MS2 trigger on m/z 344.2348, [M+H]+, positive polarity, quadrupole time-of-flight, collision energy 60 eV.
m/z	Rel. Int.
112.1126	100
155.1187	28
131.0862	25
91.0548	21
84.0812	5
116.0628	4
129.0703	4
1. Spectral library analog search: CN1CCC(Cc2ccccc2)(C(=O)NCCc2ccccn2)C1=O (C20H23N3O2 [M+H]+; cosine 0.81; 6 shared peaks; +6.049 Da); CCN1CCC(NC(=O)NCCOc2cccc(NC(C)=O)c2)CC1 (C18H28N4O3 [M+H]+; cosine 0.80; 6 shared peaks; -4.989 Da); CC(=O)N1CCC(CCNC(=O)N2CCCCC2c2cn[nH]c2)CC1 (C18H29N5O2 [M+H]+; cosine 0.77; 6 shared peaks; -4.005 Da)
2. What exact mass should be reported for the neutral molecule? 343.2260
3. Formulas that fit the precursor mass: C10H30FN9OS (-0.8 ppm), C19H34ClNO2 (-0.8 ppm), C15H32F3N3S (+1.8 ppm), C20H29N3O2 (+4.5 ppm), C15H29F4N3O (+8.3 ppm); 20 CHNOPSFCl formulas within 10 ppm
4. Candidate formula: C20H29N3O2
5. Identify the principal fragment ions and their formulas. 155.1187 C8H15N2O+; 131.0862 C10H11+; 112.1126 C7H14N+
6. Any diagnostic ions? 91.0548 = benzyl/tropylium; 84.0812 = tetrahydropyridinium (piperidine type)
7. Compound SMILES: C(CNC(=O)NC1(C)Cc2ccccc2C1)C1CCN(C(C)=O)CC1
